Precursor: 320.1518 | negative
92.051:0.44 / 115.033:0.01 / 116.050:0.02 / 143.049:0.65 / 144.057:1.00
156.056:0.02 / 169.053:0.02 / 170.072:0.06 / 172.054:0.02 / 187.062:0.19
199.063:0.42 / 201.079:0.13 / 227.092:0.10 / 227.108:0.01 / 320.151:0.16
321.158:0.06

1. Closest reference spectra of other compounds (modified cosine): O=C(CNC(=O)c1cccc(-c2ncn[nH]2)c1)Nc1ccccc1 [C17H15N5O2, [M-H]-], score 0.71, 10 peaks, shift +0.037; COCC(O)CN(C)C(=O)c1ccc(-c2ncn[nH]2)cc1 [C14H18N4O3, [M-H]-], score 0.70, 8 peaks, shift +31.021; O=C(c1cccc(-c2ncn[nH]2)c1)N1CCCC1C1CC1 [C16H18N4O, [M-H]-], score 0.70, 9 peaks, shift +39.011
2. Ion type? [M-H]-
3. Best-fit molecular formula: C18H19N5O
4. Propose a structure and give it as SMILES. CC(CNC(=O)c1cccc(-c2ncn[nH]2)c1)Nc1ccccc1
5. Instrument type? Bruker timsTOF Pro 2
6. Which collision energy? 40 eV
7. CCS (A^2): 187.1
